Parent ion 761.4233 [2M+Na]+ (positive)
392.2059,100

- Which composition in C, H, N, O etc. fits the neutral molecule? C20H27N5O2
- Write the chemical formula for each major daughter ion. 392.2059 C20H27N5NaO2+
- Instrument: Bruker timsTOF Pro 2
- Collision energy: 20 eV
- Collision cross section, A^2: 280.6
